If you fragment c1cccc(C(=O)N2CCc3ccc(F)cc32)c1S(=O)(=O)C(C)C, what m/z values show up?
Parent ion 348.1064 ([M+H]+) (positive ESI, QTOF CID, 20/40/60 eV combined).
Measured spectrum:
Ion m/z | Height
76.0307 | 4
97.0112 | 4
104.0262 | 12
113.0058 | 3
141.0010 | 3
168.9960 | 100
170.9909 | 5
211.0425 | 11
CCS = 172.5
